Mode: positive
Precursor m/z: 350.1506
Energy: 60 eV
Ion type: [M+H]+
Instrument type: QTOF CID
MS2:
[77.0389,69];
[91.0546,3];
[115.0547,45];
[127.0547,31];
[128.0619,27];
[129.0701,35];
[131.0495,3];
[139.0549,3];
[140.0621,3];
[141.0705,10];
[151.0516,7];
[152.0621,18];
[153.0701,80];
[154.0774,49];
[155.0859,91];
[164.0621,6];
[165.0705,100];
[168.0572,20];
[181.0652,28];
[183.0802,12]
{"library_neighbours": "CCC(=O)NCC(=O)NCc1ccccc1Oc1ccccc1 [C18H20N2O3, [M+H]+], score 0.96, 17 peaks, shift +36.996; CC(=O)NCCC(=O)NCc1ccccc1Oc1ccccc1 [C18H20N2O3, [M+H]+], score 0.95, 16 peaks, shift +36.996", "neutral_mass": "349.1426", "formula": "C20H19N3O3", "precursor_ion": "C20H20N3O3+", "fragments": "165.0705 C13H9+; 155.0859 C12H11+; 154.0774 C12H10+; 153.0701 C12H9+; 77.0389 C6H5+", "smiles": "Cc1n[nH]c(=O)c(C(=O)NCc2ccccc2Oc2ccccc2)c1C"}
